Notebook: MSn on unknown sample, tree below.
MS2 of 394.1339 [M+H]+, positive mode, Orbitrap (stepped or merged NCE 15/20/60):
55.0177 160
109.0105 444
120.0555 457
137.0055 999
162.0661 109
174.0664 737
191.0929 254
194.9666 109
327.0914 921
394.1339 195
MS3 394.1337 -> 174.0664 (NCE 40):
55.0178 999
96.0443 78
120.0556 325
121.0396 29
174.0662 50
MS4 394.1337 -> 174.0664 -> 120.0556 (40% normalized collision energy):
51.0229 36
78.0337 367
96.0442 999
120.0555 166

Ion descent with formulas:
C20H20N5O2S+ -(C11H12N2OS)-> C9H8N3O+ -(C3H2O)-> C6H6N3+
Best-fit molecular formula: C20H19N5O2S
Compound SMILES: O=C(CC(c1ccsc1)n1cccc1)NCCc1nc(-c2ccccn2)no1
